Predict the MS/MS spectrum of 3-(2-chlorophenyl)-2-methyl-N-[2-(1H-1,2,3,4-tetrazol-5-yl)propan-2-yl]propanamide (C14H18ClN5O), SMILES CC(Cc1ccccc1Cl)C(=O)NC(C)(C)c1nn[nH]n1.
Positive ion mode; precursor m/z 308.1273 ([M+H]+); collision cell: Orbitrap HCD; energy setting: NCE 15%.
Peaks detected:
data = [(55.054,2),(58.065,10),(111.066,19),(125.015,14),(128.093,100),(153.046,68),(181.041,6),(198.068,13),(308.127,21)]
